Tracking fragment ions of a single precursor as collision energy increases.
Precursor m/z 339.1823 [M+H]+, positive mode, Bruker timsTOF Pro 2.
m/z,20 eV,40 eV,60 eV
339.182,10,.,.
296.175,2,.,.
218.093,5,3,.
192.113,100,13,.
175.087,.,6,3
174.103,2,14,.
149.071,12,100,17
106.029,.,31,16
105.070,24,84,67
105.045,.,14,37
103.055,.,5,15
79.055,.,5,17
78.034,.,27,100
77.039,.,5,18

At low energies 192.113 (C10H14N3O+) dominates the spectrum; 78.034 (C5H4N+) does so at high energies.
1. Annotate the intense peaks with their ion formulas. 192.113 C10H14N3O+; 174.103 C10H12N3+; 149.071 C8H9N2O+; 106.029 C6H4NO+; 105.070 C8H9+; 105.045 C6H5N2+; 103.055 C8H7+; 79.055 C6H7+
2. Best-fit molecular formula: C19H22N4O2
3. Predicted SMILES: Cc1ccccc1CNC(=O)N1CCN(C(=O)c2ccccn2)CC1
